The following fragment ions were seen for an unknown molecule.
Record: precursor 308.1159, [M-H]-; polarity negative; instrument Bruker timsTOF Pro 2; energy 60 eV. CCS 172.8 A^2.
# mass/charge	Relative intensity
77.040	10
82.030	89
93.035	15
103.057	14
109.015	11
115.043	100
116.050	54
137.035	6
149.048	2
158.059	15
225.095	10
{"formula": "C16H15N5O2", "smiles": "Cc1onc(-c2ccccc2)c1C(=O)Nc1nncn1C1CC1", "name": "N-(4-cyclopropyl-4H-1,2,4-triazol-3-yl)-5-methyl-3-phenyl-1,2-oxazole-4-carboxamide"}
